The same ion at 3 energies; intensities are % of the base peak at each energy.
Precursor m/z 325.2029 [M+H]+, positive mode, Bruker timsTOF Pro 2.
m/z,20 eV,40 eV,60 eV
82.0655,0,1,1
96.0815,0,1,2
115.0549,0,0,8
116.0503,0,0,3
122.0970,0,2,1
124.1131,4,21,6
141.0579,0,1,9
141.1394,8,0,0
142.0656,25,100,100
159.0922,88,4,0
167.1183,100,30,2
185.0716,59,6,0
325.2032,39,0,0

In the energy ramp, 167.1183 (C9H15N2O+) starts as the base peak and 142.0656 (C10H8N+) ends as it.
fragments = 185.0716 C11H9N2O+, 167.1183 C9H15N2O+, 159.0922 C10H11N2+, 142.0656 C10H8N+, 124.1131 C8H14N+
formula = C19H24N4O
smiles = O=C(NCc1cccc2cccnc12)NC1CCN(C2CC2)CC1
